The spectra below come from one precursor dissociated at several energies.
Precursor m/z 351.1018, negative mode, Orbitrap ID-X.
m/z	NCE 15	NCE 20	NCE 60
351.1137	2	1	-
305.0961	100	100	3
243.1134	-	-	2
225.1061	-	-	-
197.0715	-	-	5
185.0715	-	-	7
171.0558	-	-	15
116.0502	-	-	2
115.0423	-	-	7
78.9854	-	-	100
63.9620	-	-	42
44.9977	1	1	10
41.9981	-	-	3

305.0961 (C15H17N2O3S-) dominates at low energy and 78.9854 (CH3O2S-) at high energy.
1. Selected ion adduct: [M+HCOO]-
2. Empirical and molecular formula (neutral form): C15H18N2O3S
3. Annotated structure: CS(=O)(=O)C1CCCN(C(=O)c2ccc3cc[nH]c3c2)C1
